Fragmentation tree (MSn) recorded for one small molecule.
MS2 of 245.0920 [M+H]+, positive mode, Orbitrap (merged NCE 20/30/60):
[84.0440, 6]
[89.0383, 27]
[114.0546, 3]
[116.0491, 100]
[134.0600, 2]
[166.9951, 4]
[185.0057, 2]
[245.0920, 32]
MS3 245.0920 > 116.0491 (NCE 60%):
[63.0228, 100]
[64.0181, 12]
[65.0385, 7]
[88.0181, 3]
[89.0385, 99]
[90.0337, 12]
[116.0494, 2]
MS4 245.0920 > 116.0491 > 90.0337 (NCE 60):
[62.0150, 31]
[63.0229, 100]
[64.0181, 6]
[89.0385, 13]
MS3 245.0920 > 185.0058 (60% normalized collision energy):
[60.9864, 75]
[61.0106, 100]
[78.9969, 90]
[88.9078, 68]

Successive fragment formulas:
C13H13N2O3+ -(C5H7NO3)-> C8H6N+ -(C2H2)-> C6H4N+
So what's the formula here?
C13H12N2O3
Give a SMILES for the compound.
N#Cc1cccc(CN2C(=O)CCC2C(=O)O)c1
